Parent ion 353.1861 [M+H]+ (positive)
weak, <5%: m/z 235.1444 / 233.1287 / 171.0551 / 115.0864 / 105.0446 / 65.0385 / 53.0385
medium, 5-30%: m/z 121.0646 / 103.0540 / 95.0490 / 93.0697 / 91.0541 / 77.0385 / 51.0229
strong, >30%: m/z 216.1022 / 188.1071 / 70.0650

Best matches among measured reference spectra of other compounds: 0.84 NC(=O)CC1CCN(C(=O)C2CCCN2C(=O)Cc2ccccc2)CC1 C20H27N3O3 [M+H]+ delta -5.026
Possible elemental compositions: C21H24N2O3 (+0.4 ppm), C13H26ClFN6O2 (-0.4 ppm), C19H26F2N2S (+1.0 ppm); 24 CHNOPSFCl formulas within 5 ppm
From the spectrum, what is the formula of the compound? C21H24N2O3
Annotated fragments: 216.1022 C13H14NO2+, 188.1071 C12H14NO+, 70.0650 C4H8N+
Identify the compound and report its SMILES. CC(NC(=O)C1CCCN1C(=O)Cc1ccccc1)c1cccc(O)c1
Which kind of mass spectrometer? Orbitrap ID-X, MSn scans merged into one pseudo-MS2
Collision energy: NCE 20/30/40/60 merged
